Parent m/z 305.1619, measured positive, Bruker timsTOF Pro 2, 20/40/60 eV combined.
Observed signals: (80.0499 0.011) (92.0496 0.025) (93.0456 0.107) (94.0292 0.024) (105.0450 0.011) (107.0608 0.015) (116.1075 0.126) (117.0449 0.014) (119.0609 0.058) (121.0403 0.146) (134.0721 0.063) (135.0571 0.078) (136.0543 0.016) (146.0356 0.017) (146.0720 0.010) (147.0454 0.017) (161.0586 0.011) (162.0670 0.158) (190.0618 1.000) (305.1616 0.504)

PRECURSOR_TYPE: [M+H]+
Enter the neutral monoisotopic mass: 304.1535
Which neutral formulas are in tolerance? C13H25N2O4P (-1.9 ppm), C7H22ClFN8O2 (+2.6 ppm), C15H20N4O3 (+3.6 ppm), C13H22F2N4S (+4.3 ppm), C15H20F4N2 (-5.4 ppm); 22 CHNOPSFCl formulas within 10 ppm
Top-ranked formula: C15H20N4O3
How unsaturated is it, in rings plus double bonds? 8
Molecular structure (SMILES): CC1COCCN(C(=O)Nc2cn(C)nc2-c2ccco2)C1
Give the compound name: N-[3-(furan-2-yl)-1-methyl-1H-pyrazol-4-yl]-6-methyl-1,4-oxazepane-4-carboxamide
